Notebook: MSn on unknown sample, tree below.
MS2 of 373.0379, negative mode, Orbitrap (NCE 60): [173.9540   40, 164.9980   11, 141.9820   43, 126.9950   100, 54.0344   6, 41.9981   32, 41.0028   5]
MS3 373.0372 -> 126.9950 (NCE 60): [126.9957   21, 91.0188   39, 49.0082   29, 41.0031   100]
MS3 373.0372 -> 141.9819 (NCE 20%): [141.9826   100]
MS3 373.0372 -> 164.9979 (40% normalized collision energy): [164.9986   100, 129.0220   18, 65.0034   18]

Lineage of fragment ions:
C13H14ClN4O5S- -(C7H10N4O4S)-> C6H4ClO-
1. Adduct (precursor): [M-H]-
2. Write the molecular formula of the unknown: C13H15ClN4O5S
3. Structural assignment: COCCOc1ccc(Cl)cc1S(=O)(=O)NC(=O)c1cnnn1C
